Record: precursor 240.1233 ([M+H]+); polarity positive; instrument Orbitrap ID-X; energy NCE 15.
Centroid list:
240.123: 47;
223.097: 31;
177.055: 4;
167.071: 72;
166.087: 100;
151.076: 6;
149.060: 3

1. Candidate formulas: C12H17NO4 (+1.1 ppm), C10H19F2NOS (+2.0 ppm), C13H13N5 (-4.5 ppm), C7H18ClN5O2 (+4.7 ppm); 5 CHNOPSFCl formulas within 5 ppm
2. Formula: C12H17NO4
3. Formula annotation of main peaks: 223.097 C12H15O4+; 177.055 C10H9O3+; 167.071 C9H11O3+; 166.087 C9H12NO2+; 151.076 C9H11O2+
4. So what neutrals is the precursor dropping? H3N (ammonia) to 223.097
5. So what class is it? Benzene and substituted derivatives / Phenethylamines
6. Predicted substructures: ester; phenol; primary amine; benzene ring
7. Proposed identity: Methyldopate
8. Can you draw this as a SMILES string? CCOC(=O)C(C)(N)Cc1ccc(O)c(O)c1
